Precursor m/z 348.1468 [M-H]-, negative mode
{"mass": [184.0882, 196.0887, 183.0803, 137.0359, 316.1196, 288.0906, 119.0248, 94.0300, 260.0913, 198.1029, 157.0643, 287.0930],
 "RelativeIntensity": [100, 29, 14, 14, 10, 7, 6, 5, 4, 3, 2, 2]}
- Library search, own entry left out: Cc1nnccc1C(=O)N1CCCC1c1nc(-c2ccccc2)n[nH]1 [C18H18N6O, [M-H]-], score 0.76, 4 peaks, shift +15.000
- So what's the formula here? C19H19N5O2
- Structural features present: amide; methoxy; benzene ring; pyridine; pyrrolidine
- In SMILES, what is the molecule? COc1ncccc1C(=O)N1CCCC1c1nc(-c2ccccc2)n[nH]1
- Record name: 2-methoxy-3-[2-(3-phenyl-1H-1,2,4-triazol-5-yl)pyrrolidine-1-carbonyl]pyridine
- Instrument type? Bruker timsTOF Pro 2
- CE: 40 eV
- Collision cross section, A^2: 185.4
